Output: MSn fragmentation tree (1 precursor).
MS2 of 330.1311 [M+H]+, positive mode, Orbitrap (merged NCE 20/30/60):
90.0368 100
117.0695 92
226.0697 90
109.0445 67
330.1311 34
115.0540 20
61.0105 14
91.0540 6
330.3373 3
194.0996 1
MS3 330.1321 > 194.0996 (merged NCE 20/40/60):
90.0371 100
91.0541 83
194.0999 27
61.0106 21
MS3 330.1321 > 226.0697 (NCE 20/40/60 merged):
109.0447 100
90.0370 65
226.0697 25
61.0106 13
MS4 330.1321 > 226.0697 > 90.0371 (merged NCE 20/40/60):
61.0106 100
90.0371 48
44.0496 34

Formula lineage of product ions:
C19H21FNOS+ -(C8H5FO)-> C11H16NS+
C19H21FNOS+ -(C8H8)-> C11H13FNOS+ -(C8H5FO)-> C3H8NS+
FORMULA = C19H20FNOS
SMILES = O=C(Cc1ccc(F)cc1)N1CCSC(c2ccccc2)CC1
